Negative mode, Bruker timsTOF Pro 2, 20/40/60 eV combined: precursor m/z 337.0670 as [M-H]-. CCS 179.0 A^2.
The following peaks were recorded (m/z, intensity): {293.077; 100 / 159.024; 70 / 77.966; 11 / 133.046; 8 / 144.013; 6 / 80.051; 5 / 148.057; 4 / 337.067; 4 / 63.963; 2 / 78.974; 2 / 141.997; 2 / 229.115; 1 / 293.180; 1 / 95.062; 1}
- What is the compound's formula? C15H15FN2O4S
- Any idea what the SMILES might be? c1c(S(=O)(=O)NC2CCc3cc(F)ccc32)cc(C(=O)O)n1C
